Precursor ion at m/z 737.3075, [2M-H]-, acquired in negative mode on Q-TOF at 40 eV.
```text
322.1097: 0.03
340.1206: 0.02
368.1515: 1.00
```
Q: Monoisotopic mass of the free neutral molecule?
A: 369.1576
Q: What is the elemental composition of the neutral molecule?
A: C21H23NO5
Q: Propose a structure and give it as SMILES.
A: CCOc1ccccc1Oc1ccccc1C(=O)N1CCC(C(=O)O)CC1
Q: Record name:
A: 1-[2-(2-ethoxyphenoxy)benzoyl]piperidine-4-carboxylic acid
